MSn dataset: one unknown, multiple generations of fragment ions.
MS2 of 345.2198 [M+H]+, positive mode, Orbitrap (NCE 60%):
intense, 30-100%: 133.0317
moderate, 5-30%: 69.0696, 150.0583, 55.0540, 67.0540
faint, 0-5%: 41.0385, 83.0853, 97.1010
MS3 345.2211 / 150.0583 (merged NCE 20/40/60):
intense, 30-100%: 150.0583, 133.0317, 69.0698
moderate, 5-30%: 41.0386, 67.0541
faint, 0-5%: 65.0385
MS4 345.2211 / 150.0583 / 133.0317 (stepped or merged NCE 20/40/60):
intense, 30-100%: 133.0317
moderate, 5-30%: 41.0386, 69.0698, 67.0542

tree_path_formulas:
C17H33N2O3S+, minus C12H21NO gives C5H12NO2S+, minus H3N gives C5H9O2S+
{"formula": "C17H32N2O3S", "smiles": "CCCCC1CCC(CNC(=O)NCC2CCS(=O)(=O)C2)CC1"}
